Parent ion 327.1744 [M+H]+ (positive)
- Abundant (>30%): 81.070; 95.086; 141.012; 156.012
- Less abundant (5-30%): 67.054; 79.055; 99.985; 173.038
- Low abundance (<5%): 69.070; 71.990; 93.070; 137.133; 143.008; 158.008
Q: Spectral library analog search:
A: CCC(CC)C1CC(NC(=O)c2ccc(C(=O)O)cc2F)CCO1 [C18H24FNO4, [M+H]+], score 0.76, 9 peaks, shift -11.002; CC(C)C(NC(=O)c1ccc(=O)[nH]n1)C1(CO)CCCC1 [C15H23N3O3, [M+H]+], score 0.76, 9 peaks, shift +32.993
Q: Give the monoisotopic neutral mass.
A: 326.1664
Q: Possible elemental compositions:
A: C16H23F5O (+0.7 ppm), C16H26N2O3S (+2.2 ppm), C18H27ClO3 (+6.9 ppm); 37 CHNOPSFCl formulas within 10 ppm
Q: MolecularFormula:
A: C16H26N2O3S
Q: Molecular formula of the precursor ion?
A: C16H27N2O3S+
Q: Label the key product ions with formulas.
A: 156.012 C6H6NO2S+, 141.012 C5H5N2OS+, 81.070 C6H9+
Q: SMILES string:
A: COCc1nc(C(=O)NC(C(C)C)C2(CO)CCCC2)cs1
Q: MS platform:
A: Bruker timsTOF Pro 2
Q: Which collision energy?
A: 40 eV
Q: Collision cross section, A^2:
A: 179.5
